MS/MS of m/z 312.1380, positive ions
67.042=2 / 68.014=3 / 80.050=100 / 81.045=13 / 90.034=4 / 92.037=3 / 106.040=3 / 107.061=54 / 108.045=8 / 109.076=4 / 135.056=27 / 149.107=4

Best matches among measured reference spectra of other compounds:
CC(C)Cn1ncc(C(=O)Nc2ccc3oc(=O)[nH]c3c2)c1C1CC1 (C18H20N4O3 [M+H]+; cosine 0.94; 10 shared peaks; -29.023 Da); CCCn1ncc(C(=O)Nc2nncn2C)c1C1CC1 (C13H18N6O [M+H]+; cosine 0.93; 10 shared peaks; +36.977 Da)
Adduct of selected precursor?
[M+H]+
Molecule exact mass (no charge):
311.1304
Molecular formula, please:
C14H21N3O3S
Equivalents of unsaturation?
6
Tentative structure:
CCCn1ncc(C(=O)NC2CCS(=O)(=O)C2)c1C1CC1
MS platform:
Bruker timsTOF Pro 2
Which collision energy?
60 eV
Collision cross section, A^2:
176.1
